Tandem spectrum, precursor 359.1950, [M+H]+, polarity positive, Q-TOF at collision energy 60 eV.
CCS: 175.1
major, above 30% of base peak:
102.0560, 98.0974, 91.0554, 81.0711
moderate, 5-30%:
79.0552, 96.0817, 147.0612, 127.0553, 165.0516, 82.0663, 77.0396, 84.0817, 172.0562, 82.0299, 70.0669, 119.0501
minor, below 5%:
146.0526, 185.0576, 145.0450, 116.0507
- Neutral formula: C18H25F3N2O2
- Compound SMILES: COC1CCCN(C(=O)NCC(Cc2ccccc2)C(F)(F)F)CC1
